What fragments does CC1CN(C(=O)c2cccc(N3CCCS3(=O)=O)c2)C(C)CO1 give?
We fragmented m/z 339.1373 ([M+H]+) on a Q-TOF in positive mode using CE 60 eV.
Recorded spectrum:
- Intense (30-100%): 104.050; 117.058
- Moderate (5-30%): 77.039; 78.034; 79.054; 91.055; 103.054; 105.070; 115.055; 120.045; 121.052; 130.065; 131.073; 132.045; 132.081; 146.060; 196.043; 224.037
- Faint (0-5%): 93.058; 147.067
